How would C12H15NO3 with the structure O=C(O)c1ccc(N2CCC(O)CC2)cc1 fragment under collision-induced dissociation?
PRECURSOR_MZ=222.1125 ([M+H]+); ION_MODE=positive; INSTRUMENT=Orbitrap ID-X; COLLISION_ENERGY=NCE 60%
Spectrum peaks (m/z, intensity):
strong at m/z 150.055.
medium at m/z 55.054 / 148.039 / 79.054 / 65.038 / 106.065 / 95.049 / 118.065.
weak at m/z 104.049 / 59.049 / 139.039 / 130.065 / 132.044 / 117.057 / 56.049 / 176.071 / 121.028 / 91.054.
